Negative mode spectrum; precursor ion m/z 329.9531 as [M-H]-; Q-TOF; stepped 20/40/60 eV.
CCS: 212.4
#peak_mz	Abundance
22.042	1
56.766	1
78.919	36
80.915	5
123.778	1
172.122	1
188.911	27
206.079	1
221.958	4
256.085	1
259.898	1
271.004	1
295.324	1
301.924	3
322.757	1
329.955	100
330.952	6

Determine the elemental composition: C12H11BrClNO3
Predicted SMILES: O=C(NC1(C(=O)O)CCC1)c1cc(Br)ccc1Cl
